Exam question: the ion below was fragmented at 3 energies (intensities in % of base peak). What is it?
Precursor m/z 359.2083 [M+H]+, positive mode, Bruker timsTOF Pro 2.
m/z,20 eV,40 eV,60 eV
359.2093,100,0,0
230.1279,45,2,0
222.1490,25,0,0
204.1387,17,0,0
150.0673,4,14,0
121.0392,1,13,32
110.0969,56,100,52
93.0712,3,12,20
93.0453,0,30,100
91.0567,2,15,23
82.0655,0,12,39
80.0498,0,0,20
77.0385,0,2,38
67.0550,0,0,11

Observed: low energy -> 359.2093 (C19H27N4O3+) base peak; high energy -> 93.0453 (C5H5N2+) base peak.
{"fragments": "230.1279 C13H16N3O+, 222.1490 C13H20NO2+, 204.1387 C13H18NO+, 150.0673 C7H8N3O+, 121.0392 C6H5N2O+, 110.0969 C7H12N+, 93.0712 C7H9+, 93.0453 C5H5N2+", "formula": "C19H26N4O3", "smiles": "Cc1cnc(C(=O)N2CCC(NC(=O)CC3(O)CCC3)C23CCC3)cn1"}
